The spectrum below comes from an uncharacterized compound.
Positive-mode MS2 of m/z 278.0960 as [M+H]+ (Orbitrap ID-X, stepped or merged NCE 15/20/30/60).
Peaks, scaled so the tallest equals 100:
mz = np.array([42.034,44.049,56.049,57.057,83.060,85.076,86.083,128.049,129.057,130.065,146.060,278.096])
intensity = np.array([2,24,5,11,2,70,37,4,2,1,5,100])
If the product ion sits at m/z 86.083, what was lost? C9H6NO2S. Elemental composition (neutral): C13H15N3O2S. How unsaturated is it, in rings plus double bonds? 8. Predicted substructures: secondary amine; sulfonamide; benzene ring; pyridine; piperazine. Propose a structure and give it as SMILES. C1CNCCN1S(=O)(=O)c1cccc2ncccc12.
